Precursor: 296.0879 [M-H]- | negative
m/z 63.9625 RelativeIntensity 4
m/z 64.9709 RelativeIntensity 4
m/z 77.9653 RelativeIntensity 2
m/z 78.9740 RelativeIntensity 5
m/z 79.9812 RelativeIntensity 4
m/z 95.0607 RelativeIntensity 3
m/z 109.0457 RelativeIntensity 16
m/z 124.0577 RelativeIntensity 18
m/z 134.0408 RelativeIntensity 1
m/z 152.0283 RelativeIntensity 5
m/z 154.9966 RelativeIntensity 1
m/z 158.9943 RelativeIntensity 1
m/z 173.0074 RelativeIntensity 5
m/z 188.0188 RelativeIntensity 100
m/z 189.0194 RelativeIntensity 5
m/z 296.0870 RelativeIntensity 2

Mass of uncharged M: 297.0947
Which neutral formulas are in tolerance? C13H16FN3O2S (+1.5 ppm), C8H11F4N7O (-3.2 ppm), C8H16F5N3OS (+5.9 ppm); 35 CHNOPSFCl formulas within 10 ppm
Neutral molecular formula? C13H16FN3O2S
What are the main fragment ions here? 188.0188 C7H7FNO2S-, 173.0074 C7H6FO2S-, 109.0457 C7H6F-
Which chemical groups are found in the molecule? sulfonamide, benzene ring, pyrazole, aryl fluoride
Which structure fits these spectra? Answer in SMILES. Cc1cc(F)ccc1S(=O)(=O)NCc1cn(C)nc1C
Compound: N-[(1,3-dimethyl-1H-pyrazol-4-yl)methyl]-4-fluoro-2-methylbenzene-1-sulfonamide
Which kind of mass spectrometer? Bruker timsTOF Pro 2
Energy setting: 40 eV
Collision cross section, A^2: 166.2
